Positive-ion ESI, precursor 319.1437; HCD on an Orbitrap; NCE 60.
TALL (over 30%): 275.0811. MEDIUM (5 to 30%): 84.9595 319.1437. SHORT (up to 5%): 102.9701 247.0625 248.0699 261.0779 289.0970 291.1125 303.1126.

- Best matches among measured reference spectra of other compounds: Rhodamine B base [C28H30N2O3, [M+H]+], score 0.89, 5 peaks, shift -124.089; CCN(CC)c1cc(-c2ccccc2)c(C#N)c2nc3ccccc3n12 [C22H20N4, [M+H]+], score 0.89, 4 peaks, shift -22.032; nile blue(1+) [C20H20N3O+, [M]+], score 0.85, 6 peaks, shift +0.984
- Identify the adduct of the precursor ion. [M+H]+
- Assigned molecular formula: C20H18N2O2
- Assign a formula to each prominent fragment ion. 289.0970 C18H13N2O2+, 275.0811 C17H11N2O2+
- Proposed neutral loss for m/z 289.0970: C2H6
- Is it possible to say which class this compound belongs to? Phenoxazines
- Structure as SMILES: CCN(CC)c1ccc2nc3c4ccccc4c(=O)cc-3oc2c1
- What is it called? Nile red
